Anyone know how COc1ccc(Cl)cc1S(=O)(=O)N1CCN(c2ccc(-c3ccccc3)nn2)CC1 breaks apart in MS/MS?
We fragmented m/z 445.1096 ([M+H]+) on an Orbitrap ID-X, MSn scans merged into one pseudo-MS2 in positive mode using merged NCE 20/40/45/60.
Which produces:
172.0868 100 C10H10N3+
445.1092 78 C21H22ClN4O3S+
77.0385 29 C6H5+
184.0868 23 C11H10N3+
155.0602 21 C10H7N2+
95.0490 21
239.1291 19 C14H15N4+
210.1026 14 C13H12N3+
211.1105 7
94.0650 7
105.0446 7 C6H5N2+
198.1024 6 C12H12N3+
